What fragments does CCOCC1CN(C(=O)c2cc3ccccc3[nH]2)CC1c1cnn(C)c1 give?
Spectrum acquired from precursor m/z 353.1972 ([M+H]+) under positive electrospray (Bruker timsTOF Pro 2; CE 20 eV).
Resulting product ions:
144.045; 16 "C9H6NO+"
147.091; 5 "C9H11N2+"
181.134; 5 "C10H17N2O+"
190.097; 7 "C10H12N3O+"
210.161; 100 "C11H20N3O+"
236.140; 17 "C12H18N3O2+"
307.156; 5 "C18H19N4O+"
353.198; 38 "C20H25N4O2+"
